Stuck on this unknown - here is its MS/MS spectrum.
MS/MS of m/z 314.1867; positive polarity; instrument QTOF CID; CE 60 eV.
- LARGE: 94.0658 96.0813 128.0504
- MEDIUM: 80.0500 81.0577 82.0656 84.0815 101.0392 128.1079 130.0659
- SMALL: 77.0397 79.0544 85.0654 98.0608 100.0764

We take [M+H]+, so the intact neutral weighs 314.1867 - 1.0073 = 313.1794 Da.
The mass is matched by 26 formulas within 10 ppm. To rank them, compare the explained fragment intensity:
C18H23N3O2 +1.3 ppm, 98%
C14H19N9 +9.8 ppm, 90%
C11H20FN9O +6.2 ppm, 61%
In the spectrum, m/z 128.1079 is attributed to C7H14NO+ from C18H23N3O2, which C14H19N9 cannot reproduce.
Highest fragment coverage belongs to C18H23N3O2, which deviates by +1.3 ppm and has RDBE 9.
Working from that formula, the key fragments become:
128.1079 C7H14NO+, loss of C11H10N2O
128.0504 C9H6N+, loss of C9H18N2O2
96.0813 C6H10N+, loss of C12H14N2O2
94.0658 C6H8N+, loss of C12H16N2O2
82.0656 C5H8N+, loss of C13H16N2O2
81.0577 C5H7N+, loss of C13H17N2O2
80.0500 C5H6N+, loss of C13H18N2O2
Answer: N-{[(2S,4S)-4-methoxy-1-methylpyrrolidin-2-yl]methyl}-N-methylisoquinoline-1-carboxamide; C18H23N3O2; COC1CC(CN(C)C(=O)c2nccc3ccccc23)N(C)C1
